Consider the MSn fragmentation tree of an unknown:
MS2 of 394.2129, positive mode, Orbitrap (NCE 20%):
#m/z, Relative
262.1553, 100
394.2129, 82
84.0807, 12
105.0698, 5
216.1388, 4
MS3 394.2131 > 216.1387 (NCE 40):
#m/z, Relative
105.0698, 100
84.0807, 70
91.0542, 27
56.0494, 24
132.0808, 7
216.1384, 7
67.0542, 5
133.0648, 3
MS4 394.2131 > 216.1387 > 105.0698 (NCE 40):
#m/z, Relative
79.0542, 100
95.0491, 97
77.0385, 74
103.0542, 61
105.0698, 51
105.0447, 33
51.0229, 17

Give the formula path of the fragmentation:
C23H28N3O3+ -(C9H10N2O2)-> C14H18NO+ -(C6H9NO)-> C8H9+
ADDUCT	[M+H]+
FORMULA	C23H27N3O3
SMILES	O=C(NC1CCN(C(=O)CCc2ccccc2)CC1)c1cc(C2CC2)[nH]c(=O)c1
